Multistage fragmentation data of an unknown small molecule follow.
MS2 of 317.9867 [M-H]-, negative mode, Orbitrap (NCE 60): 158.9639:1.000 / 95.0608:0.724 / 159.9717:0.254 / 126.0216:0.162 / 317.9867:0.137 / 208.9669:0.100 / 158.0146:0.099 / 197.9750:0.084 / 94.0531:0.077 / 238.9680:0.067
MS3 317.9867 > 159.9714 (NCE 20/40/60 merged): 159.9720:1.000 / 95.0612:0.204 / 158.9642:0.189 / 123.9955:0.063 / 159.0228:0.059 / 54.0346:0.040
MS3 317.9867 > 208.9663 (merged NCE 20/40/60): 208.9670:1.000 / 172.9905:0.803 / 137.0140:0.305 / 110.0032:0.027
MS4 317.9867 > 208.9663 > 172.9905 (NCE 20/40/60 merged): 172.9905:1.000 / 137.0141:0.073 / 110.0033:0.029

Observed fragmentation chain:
C11H10Cl2N3O2S- -(C5H6N2O2S)-> C6H4Cl2N-
So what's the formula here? C11H11Cl2N3O2S
Putative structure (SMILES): Cc1nn(C)cc1S(=O)(=O)Nc1ccc(Cl)c(Cl)c1
